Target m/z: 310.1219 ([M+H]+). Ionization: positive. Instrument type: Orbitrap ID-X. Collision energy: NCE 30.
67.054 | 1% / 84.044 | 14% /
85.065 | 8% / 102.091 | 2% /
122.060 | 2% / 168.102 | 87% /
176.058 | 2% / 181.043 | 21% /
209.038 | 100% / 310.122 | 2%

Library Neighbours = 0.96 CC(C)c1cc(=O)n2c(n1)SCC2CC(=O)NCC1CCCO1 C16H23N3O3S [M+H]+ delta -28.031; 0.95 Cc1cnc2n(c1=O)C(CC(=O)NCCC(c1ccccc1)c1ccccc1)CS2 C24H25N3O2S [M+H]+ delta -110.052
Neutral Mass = 309.1147
Formula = C14H19N3O3S
Groups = amide; thioether; pyrimidine
Smiles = C1(CC(=O)NCC2CCCO2)CSc2ncc(C)c(=O)n21
